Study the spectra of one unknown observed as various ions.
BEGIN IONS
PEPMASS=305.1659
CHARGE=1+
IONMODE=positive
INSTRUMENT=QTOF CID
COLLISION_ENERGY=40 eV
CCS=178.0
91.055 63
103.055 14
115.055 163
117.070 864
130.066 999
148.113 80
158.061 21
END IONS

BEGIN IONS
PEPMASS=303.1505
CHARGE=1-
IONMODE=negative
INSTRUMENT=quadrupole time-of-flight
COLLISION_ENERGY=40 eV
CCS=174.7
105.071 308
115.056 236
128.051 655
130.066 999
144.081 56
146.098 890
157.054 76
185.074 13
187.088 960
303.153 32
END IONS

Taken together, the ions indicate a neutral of 304.1586 from 305.1659 as [M+H]+, 304.1578 from 303.1505 as [M-H]-.
1. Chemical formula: C20H20N2O
2. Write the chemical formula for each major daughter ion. from the [M+H]+ precursor, 148.113 C10H14N+; 130.066 C9H8N+; 117.070 C9H9+; 115.055 C9H7+; 91.055 C7H7+
3. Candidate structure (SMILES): [nH]1cc(CC(=O)N(C)C2Cc3ccccc3C2)c2ccccc12
